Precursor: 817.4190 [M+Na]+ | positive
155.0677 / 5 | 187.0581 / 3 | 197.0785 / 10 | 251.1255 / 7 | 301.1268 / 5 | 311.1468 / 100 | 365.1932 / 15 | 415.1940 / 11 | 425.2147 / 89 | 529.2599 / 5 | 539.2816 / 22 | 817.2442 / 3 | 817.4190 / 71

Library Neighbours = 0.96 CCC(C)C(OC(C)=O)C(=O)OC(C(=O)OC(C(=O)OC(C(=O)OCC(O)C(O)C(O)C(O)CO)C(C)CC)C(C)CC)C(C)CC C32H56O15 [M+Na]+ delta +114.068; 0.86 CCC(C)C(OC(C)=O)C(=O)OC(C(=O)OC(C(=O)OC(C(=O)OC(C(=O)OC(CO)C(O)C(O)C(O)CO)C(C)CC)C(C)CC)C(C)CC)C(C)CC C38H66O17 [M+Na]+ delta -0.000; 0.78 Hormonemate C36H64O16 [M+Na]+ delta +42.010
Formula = C38H66O17
Fragments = 539.2816 C26H44NaO10+, 425.2147 C20H34NaO8+, 311.1468 C14H24NaO6+
Class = Hexacarboxylic acids and derivatives
Smiles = CCC(C)C(OC(C)=O)C(=O)OC(C(=O)OC(C(=O)OC(C(=O)OC(C(=O)OCC(O)C(O)C(O)C(O)CO)C(C)CC)C(C)CC)C(C)CC)C(C)CC
Instrument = Orbitrap ID-X, MSn scans merged into one pseudo-MS2
Collision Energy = NCE 20/40/45/60 merged
